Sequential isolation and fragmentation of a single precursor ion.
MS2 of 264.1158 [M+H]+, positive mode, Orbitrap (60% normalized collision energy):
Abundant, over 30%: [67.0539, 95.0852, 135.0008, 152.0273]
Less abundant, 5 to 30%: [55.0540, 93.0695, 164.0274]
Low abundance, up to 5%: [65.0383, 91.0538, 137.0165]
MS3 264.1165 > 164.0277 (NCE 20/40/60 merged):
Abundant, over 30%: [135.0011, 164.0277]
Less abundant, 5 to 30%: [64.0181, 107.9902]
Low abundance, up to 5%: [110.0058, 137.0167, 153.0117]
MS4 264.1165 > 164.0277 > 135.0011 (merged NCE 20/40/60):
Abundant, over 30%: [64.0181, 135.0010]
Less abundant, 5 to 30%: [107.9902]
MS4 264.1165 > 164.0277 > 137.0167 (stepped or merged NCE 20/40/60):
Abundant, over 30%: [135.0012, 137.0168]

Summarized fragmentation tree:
C13H18N3OS+ -(C6H12O)-> C7H6N3S+ -(CH3N)-> C6H3N2S+
C13H18N3OS+ -(C6H12O)-> C7H6N3S+ -(CHN)-> C6H5N2S+
What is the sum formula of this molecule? C13H17N3OS. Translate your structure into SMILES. c1cc2c(NCC3(O)CCCCC3)ncnc2s1.
